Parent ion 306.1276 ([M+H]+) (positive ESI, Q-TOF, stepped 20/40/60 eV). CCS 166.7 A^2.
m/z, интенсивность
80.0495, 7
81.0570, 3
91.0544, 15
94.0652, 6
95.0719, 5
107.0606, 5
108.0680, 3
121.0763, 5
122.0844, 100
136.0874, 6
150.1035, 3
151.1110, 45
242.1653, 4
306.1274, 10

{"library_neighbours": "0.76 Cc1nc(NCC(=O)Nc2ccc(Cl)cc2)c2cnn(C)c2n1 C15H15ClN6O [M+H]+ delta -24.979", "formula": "C15H19N3O2S", "smiles": "c1(CS(=O)(=O)Nc2ccc(C)nc2N(C)C)ccccc1"}
